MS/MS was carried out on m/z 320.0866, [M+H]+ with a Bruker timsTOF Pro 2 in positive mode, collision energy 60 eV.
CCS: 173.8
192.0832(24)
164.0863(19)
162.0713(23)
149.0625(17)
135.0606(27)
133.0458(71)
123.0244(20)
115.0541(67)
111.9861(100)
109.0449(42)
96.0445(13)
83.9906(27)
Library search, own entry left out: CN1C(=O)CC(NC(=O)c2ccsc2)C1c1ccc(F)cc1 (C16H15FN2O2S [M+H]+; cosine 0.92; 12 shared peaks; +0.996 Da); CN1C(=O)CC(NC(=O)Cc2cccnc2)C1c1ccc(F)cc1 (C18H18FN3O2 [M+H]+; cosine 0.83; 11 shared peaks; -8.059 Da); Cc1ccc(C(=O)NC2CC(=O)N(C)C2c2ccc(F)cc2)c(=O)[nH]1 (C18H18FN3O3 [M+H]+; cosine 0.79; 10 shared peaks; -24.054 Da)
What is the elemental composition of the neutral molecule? C15H14FN3O2S
Do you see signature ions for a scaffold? 109.0449 = fluorobenzyl
Annotated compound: N-[2-(4-fluorophenyl)-1-methyl-5-oxopyrrolidin-3-yl]-1,3-thiazole-4-carboxamide
Top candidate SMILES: CN1C(=O)CC(NC(=O)c2cscn2)C1c1ccc(F)cc1
